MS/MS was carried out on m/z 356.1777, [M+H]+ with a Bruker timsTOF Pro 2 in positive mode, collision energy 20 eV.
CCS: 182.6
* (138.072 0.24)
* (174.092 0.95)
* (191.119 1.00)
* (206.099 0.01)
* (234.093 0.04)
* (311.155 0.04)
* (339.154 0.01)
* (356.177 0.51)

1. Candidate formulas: C20H22FN3O2 (+2.3 ppm), C12H26FN5O4S (+4.1 ppm), C15H31ClNO4P (+7.0 ppm); 48 CHNOPSFCl formulas within 10 ppm
2. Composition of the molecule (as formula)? C20H22FN3O2
3. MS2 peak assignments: 138.072 C8H9FN+
4. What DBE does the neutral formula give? 11
5. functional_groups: amide; aniline nitrogen; benzene ring; aryl fluoride
6. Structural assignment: C1CC1C(=O)Nc1cccc(CNC(=O)CNc2ccc(F)cc2C)c1
